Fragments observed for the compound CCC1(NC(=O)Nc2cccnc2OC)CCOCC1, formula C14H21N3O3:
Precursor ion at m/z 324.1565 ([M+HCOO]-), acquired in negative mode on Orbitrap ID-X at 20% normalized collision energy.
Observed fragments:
44.9977 100
123.0560 70 C6H7N2O-
278.1511 28 C14H20N3O3-
108.0326 4 C5H4N2O-
